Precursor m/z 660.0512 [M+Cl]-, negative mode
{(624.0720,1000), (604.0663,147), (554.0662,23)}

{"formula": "C26H17ClF9N3O3", "precursor_ion": "C26H17Cl2F9N3O3-", "fragments": "624.0720 C26H16ClF9N3O3-, 604.0663 C26H15ClF8N3O3-", "class": "Naphthalenes / Naphthalenecarboxylic acids and derivatives", "groups": "amide; benzene ring; trifluoromethyl; aryl chloride", "name": "Afoxolaner", "smiles": "O=C(CNC(=O)c1ccc(C2=NOC(c3cc(Cl)cc(C(F)(F)F)c3)(C(F)(F)F)C2)c2ccccc12)NCC(F)(F)F", "instrument": "Orbitrap ID-X", "collision_energy": "20% (normalized)"}
